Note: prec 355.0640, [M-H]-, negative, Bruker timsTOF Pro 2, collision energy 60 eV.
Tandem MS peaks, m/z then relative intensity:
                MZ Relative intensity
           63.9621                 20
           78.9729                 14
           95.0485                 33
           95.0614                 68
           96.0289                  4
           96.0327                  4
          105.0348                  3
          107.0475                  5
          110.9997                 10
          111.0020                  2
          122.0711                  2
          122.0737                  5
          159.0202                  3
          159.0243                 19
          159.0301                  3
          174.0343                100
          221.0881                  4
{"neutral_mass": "356.0710", "formula": "C14H17ClN4O3S", "fragments": "174.0343 C5H8N3O2S-, 110.9997 C6H4Cl-, 95.0614 C5H7N2-, 78.9729 HNO2S-, 63.9621 O2S-", "rdbe": "8", "smiles": "Cc1nc(S(=O)(=O)NCC(=O)NCc2ccc(Cl)cc2)cn1C"}
